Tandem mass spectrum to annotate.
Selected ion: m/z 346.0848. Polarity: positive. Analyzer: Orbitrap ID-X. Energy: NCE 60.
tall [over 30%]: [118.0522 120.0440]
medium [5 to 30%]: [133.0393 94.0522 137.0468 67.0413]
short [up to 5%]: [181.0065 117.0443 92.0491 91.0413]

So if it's [M+H]+, the molecule itself is 346.0848 - 1.0073 = 345.0775 Da.
Accurate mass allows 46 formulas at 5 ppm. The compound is C16H15N3O4S (-2.3 ppm, 11 rings plus double bonds).
Assign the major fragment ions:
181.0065 C7H5N2O2S+, loss of C9H11NO2
137.0468 C7H7NO2+, loss of C9H9N2O2S
120.0440 C7H6NO+, loss of C9H10N2O3S
118.0522 C7H6N2+, loss of C9H10NO4S
117.0443 C7H5N2+, loss of C9H11NO4S
Portions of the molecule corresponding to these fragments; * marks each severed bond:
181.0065 *S(=O)(=O)c1c[nH]c2ncccc12
137.0468 *Nc1ccc(C(=O)O*)cc1
120.0440 *Nc1ccc(C(*)=O)cc1
118.0522 *c1c[nH]c2ncccc12
Solution: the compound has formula C16H15N3O4S and SMILES CCOC(=O)c1ccc(NS(=O)(=O)c2c[nH]c3ncccc23)cc1.
